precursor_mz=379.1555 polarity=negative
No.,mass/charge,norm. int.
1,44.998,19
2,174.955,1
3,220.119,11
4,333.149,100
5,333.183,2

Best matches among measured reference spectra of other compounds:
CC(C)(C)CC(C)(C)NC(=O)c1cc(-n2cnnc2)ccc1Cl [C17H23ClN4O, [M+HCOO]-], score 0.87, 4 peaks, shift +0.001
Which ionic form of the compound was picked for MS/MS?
[M+HCOO]-
Top-ranked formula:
C15H22N6OS
Parent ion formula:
C16H23N6O3S-
Fragmentation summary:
333.149 C15H21N6OS-; 220.119 C10H14N5O-
Groups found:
amide; thiazole; pyrimidine
Output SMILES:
CCNc1cc(NCCNC(=O)c2sc(C)nc2C)nc(C)n1
Which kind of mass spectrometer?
Orbitrap ID-X
Energy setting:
15% (normalized)
